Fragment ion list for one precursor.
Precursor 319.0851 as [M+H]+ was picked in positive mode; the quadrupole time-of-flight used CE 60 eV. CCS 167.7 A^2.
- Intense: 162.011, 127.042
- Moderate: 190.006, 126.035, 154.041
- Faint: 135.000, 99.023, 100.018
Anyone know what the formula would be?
C16H15ClN2O3
Structure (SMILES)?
O=C(O)C1CCCN(C(=O)c2cc(Cl)cc3cccnc23)C1
